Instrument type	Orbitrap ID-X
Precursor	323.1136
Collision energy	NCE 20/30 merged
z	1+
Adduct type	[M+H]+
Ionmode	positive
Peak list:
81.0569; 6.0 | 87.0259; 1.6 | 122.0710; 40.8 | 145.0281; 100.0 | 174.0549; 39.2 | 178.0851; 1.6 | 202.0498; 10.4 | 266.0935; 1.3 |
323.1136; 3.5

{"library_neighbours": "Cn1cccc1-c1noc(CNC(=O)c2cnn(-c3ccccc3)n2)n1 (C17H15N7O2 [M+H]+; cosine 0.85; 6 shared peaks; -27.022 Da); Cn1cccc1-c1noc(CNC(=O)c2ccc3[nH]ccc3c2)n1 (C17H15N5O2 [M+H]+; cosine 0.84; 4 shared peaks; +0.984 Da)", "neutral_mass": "322.1066", "formula": "C17H14N4O3", "fragments": "174.0549 C10H8NO2+; 145.0281 C9H5O2+; 122.0710 C6H8N3+; 81.0569 C5H7N+", "groups": "amide; benzene ring; furan", "smiles": "Cn1cccc1-c1noc(CNC(=O)c2cc3ccccc3o2)n1"}
